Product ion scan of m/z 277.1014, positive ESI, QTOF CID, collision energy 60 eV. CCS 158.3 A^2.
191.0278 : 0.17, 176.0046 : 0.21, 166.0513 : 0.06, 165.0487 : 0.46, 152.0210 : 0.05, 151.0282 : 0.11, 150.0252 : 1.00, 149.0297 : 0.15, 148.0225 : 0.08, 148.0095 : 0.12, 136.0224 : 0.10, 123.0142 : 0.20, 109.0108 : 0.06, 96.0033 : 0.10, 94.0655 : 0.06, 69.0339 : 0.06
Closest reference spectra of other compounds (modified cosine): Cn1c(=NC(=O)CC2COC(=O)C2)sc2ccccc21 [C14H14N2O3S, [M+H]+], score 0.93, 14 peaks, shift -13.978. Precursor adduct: [M+H]+. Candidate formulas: C22H12 (+0.8 ppm), C14H13F5 (+1.4 ppm), C14H16N2O2S (+3.2 ppm); 36 CHNOPSFCl formulas within 10 ppm. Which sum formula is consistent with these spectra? C14H16N2O2S. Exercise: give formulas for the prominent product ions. 191.0278 C9H7N2OS+; 176.0046 C8H4N2OS+; 165.0487 C8H9N2S+; 150.0252 C7H6N2S+; 148.0225 C8H6NS+; 148.0095 C7H4N2S+; 69.0339 C4H5O+. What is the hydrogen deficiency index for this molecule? 8. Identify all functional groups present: benzene ring, thiazole. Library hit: 2-methyl-N-(3-methyl-2,3-dihydro-1,3-benzothiazol-2-ylidene)oxolane-3-carboxamide. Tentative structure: Cn1c(=NC(=O)C2CCOC2C)sc2ccccc21.
